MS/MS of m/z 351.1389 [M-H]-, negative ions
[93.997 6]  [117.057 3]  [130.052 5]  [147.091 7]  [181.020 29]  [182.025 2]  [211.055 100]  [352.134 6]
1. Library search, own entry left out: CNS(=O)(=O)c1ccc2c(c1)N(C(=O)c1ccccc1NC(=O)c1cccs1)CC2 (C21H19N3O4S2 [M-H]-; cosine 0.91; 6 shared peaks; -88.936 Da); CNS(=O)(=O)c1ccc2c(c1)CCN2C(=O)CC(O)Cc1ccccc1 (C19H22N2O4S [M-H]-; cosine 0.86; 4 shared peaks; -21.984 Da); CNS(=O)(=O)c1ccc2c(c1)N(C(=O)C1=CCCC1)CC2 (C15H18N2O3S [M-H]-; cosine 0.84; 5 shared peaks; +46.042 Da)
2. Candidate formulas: C17H24N2O4S (+1.4 ppm), C16H26ClFO5 (+2.5 ppm), C14H22F6O3 (-3.2 ppm), C14H22F2N2O6 (+4.5 ppm), C13H26ClN4O3P (+8.7 ppm); 69 CHNOPSFCl formulas within 10 ppm
3. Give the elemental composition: C17H24N2O4S
4. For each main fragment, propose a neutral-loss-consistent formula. 211.055 C9H11N2O2S-, 181.020 C8H7NO2S-, 93.997 CH4NO2S-
5. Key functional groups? amide; sulfonamide; benzene ring
6. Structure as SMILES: CNS(=O)(=O)c1ccc2c(c1)N(C(=O)C1OCCC1C(C)C)CC2
7. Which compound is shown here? N-methyl-1-[(2R,3R)-3-(propan-2-yl)oxolane-2-carbonyl]-2,3-dihydro-1H-indole-6-sulfonamide
8. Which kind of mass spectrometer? Bruker timsTOF Pro 2
9. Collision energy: 40 eV
10. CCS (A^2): 185.2
